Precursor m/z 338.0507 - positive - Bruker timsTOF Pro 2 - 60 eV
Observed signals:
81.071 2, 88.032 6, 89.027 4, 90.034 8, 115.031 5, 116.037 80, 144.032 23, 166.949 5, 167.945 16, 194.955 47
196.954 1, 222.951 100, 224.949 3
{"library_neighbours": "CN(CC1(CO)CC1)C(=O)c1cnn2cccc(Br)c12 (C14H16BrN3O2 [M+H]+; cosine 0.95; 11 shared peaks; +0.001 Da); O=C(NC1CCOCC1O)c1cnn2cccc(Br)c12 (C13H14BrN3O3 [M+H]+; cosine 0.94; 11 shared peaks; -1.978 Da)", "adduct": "[M+H]+", "formula": "C14H16BrN3O2", "smiles": "CC1(CO)CCCN1C(=O)c1cnn2cccc(Br)c12", "name": "(1-{4-bromopyrazolo[1,5-a]pyridine-3-carbonyl}-2-methylpyrrolidin-2-yl)methanol"}
